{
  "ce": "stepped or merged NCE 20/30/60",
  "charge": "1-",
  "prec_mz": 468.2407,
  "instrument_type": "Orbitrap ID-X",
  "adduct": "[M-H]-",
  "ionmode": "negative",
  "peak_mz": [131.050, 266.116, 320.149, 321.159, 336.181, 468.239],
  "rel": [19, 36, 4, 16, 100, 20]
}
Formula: C28H31N5O2
Fragments: 336.181 C19H22N5O-; 131.050 C9H7O-
Smiles: CC1(C)C(=O)N(C2CCc3c(O)cccc32)c2nc(Nc3cccc(CN4CCCC4)c3)ncc21
